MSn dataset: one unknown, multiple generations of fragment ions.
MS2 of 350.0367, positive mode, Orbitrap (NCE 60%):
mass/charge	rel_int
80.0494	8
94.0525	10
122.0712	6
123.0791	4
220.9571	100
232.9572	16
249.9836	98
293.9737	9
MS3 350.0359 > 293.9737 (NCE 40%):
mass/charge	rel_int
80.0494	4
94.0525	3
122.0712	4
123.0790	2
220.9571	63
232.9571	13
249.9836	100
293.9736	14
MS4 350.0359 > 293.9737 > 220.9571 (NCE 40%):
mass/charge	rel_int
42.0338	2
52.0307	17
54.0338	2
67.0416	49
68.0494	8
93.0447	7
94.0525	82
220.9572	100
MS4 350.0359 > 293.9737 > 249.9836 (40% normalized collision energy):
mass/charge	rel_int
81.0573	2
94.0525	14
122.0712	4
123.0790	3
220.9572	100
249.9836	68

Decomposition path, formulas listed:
C11H17IN3O2+ -(C4H8)-> C7H9IN3O2+ -(C2H3NO2)-> C5H6IN2+
C11H17IN3O2+ -(C4H8)-> C7H9IN3O2+ -(CO2)-> C6H9IN3+
1. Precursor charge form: [M+H]+
2. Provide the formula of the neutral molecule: C11H16IN3O2
3. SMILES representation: CC(C)(C)OC(=O)N1CCc2nc(I)[nH]c2C1
